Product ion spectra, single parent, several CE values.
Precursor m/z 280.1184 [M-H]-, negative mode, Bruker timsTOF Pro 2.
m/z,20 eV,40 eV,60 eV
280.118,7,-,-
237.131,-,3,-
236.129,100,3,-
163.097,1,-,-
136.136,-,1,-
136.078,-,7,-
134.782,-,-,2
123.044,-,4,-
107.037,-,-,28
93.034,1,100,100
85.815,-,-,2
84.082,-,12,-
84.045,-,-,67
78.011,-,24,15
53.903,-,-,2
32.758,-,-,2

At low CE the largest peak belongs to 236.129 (C13H18NO3-); by high CE, 93.034 (C6H5O-) is largest.
Formula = C14H19NO5
Smiles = CCc1oc(C(=O)N2CCOCCC2C)cc1C(=O)O
